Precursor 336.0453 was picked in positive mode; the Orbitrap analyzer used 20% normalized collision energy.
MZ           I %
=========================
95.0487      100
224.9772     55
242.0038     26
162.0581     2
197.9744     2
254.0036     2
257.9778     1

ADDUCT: [M+H]+
FORMULA: C16H14ClNO3S
SMILES: c1cc(CNC(=O)c2sc3ccc(Cl)cc3c2OC)oc1C
